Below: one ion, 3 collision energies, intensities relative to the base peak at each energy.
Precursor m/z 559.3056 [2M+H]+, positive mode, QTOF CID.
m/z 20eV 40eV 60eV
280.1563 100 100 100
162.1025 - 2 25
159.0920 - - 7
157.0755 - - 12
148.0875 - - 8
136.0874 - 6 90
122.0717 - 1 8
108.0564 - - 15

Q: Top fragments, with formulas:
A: 280.1563 C16H18N5+, 162.1025 C9H12N3+, 157.0755 C10H9N2+, 136.0874 C7H10N3+, 108.0564 C5H6N3+
Q: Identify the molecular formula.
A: C16H17N5
Q: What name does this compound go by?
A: 4-[4-(pyridazin-3-yl)-1,4-diazepan-1-yl]benzonitrile
Q: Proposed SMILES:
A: N#Cc1ccc(N2CCCN(c3cccnn3)CC2)cc1
